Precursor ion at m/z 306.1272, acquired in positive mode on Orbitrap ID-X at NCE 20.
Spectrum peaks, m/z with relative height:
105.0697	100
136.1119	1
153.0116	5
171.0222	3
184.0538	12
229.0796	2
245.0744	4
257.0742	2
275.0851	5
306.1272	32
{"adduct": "[M+H]+", "neutral_mass": "305.1198", "precursor_ion": "C15H20N3O2S+", "fragments": "275.0851 C14H15N2O2S+; 184.0538 C7H10N3OS+; 105.0697 C8H9+", "neutral_losses": "CH5N (methylamine) to 275.0851", "formula": "C15H19N3O2S", "rdbe": "8", "groups": "amide, alcohol, thioether, benzene ring, imidazole", "smiles": "CNC(=O)Cn1c(CO)cnc1SCc1ccccc1C"}
